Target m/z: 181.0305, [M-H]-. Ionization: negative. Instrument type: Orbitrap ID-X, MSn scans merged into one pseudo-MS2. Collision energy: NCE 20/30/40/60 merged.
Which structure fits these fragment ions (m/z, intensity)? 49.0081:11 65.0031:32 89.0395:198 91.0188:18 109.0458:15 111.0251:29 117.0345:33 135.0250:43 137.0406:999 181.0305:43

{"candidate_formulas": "C7H9F3S (+0.4 ppm), C9H7FO3 (-0.8 ppm), C4H8ClFN4O (+3.9 ppm); 5 CHNOPSFCl formulas within 5 ppm", "formula": "C9H7FO3", "fragments": "137.0406 C8H6FO-; 135.0250 C8H4FO-; 89.0395 C7H5-", "smiles": "O=C(O)C1Cc2cccc(F)c2O1"}
